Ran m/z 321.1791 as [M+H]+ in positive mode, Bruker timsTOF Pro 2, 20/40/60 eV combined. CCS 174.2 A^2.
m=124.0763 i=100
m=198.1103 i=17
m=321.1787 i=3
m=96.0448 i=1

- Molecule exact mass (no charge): 320.1712
- Which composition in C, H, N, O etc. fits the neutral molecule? C15H23F3N2O2
- Predicted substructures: alcohol; tertiary amine; piperidine; trifluoromethyl
- SMILES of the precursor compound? CCc1nc(C)c(CN2CCC(C(C)(O)C(F)(F)F)CC2)o1
